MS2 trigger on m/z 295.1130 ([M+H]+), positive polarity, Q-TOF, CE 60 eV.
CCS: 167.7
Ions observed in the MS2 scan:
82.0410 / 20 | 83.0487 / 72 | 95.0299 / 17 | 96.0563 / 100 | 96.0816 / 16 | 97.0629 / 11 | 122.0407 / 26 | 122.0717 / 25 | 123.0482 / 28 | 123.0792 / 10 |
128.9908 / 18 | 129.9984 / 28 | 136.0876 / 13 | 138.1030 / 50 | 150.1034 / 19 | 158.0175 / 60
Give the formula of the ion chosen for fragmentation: C14H17ClFN4+. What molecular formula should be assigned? C14H16ClFN4. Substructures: aniline nitrogen; benzene ring; aryl fluoride; aryl chloride. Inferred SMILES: Fc1ccc(NCc2nnc3n2CCCCC3)cc1Cl.
